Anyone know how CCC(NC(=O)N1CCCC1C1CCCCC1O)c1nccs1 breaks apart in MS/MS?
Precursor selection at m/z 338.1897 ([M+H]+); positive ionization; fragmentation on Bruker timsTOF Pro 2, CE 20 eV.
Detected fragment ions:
114.056 [6%] / 126.038 [9%] [C6H8NS+] / 143.065 [3%] [C6H11N2S+] /
152.144 [5%] [C10H18N+] / 169.044 [17%] [C7H9N2OS+] / 170.155 [100%] [C10H20NO+] /
196.134 [13%] [C11H18NO2+] / 320.180 [7%] [C17H26N3OS+] / 338.191 [21%] [C17H28N3O2S+]
